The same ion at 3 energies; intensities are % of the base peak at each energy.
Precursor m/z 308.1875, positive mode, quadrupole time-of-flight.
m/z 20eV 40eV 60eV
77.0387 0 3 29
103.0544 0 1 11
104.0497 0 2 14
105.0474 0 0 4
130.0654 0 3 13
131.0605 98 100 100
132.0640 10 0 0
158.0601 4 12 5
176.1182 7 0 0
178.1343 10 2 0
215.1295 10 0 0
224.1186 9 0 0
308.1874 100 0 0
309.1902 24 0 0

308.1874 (C18H22N5+) is most intense at low collision energy but is overtaken by 131.0605 (C8H7N2+) at high collision energy.
State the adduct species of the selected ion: [M+H]+. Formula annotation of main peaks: 178.1343 C10H16N3+, 131.0605 C8H7N2+, 130.0654 C9H8N+, 104.0497 C7H6N+, 77.0387 C6H5+. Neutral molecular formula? C18H21N5. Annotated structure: N1(Cc2cccnc2)CCN(Cc2cccc3cn[nH]c23)CC1.
